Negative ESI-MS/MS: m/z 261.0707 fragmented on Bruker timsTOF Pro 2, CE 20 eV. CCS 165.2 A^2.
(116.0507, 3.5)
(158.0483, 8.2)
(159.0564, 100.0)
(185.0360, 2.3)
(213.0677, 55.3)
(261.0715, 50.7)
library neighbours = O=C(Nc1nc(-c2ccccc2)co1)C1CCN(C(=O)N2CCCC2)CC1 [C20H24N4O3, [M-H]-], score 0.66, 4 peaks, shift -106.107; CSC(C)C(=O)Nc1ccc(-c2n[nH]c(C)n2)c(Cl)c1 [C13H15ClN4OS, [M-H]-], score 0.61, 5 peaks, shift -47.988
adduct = [M-H]-
formula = C13H14N2O2S
fragments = 213.0677 C12H9N2O2-, 159.0564 C9H7N2O-, 158.0483 C9H6N2O-, 116.0507 C8H6N-
smiles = CSCCC(=O)Nc1nc(-c2ccccc2)co1
